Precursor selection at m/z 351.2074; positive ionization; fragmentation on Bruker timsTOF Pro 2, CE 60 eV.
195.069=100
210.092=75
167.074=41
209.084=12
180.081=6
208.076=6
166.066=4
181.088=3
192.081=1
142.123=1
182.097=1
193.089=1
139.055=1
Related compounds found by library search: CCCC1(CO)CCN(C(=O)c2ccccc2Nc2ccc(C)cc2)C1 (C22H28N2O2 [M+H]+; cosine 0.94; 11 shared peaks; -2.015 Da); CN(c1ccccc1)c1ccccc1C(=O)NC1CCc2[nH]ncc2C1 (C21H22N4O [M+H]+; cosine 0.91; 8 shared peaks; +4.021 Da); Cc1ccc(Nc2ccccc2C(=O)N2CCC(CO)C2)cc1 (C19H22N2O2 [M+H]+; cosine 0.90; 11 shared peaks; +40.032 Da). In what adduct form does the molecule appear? [M+H]+. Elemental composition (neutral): C22H26N2O2. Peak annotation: 210.092 C14H12NO+, 209.084 C14H11NO+, 195.069 C13H9NO+, 180.081 C13H10N+, 167.074 C12H9N+. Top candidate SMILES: Cc1ccc(Nc2ccccc2C(=O)N2CCC3(CCCOC3)C2)cc1.
